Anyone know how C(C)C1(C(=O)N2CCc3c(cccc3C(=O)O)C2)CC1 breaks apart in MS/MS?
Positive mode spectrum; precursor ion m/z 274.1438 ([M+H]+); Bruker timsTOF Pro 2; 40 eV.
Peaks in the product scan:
peaks = {117.0709: 100, 115.0551: 70, 91.0546: 18, 142.0664: 14, 176.0708: 12, 143.0499: 10, 158.0616: 8, 130.0655: 8}
CCS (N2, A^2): 163.7
